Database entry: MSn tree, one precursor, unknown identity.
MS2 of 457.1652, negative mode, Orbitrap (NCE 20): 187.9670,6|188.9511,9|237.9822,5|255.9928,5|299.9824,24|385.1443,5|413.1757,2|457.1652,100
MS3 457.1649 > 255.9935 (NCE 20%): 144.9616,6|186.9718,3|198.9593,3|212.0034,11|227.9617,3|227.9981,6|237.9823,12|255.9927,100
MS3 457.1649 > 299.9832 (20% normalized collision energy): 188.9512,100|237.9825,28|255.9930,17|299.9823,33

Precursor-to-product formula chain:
C22H31Cl2N2O4- -(C11H23NO2)-> C11H8Cl2NO2-
C22H31Cl2N2O4- -(C10H23N)-> C12H8Cl2NO4-
What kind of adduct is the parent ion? [M-H]-. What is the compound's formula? C22H32Cl2N2O4. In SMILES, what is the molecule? c1(C(=O)NC(CCC(=O)O)C(=O)N(CCCCC)CCCCC)ccc(Cl)c(Cl)c1. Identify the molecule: Lorglumide.
